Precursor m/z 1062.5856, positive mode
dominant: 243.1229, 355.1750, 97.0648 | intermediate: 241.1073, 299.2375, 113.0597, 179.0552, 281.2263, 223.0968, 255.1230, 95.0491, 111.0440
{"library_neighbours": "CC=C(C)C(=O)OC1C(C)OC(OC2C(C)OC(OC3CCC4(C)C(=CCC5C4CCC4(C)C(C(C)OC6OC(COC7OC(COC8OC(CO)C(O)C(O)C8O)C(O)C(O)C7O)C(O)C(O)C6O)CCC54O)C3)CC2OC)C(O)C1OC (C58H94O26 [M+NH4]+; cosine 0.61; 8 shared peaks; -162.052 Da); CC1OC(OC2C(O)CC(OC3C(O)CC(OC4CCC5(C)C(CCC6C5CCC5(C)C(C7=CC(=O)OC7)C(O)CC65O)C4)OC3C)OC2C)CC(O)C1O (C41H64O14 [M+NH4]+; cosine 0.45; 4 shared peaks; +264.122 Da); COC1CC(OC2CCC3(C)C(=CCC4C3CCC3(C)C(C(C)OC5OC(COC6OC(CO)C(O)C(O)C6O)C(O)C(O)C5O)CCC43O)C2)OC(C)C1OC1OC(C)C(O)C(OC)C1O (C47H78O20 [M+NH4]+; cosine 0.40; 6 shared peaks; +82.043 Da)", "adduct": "[M+NH4]+", "formula": "C52H84O21", "fragments": "355.1750 C18H27O7+, 255.1230 C13H19O5+, 243.1229 C12H19O5+, 241.1073 C12H17O5+, 223.0968 C12H15O4+, 179.0552 C6H11O6+, 113.0597 C6H9O2+, 97.0648 C6H9O+", "rdbe": "11", "class": "Lipids and lipid-like molecules > Steroids and steroid derivatives > Steroidal glycosides", "np_class": "Terpenoids / Steroids", "smiles": "C1(O)C(CO)OC(OCC2OC(OC(C)C3CCC4(O)C5CC=C6CC(OC7CC(OC)C(OC8OC(C)C(OC(=O)C(C)=CC)C(OC)C8O)C(C)O7)CCC6(C)C5CCC34C)C(O)C(O)C2O)C(O)C1O", "name": "Hoodigoside O", "main_family": "Apocynaceae", "instrument": "Orbitrap ID-X", "collision_energy": "20% (normalized)"}
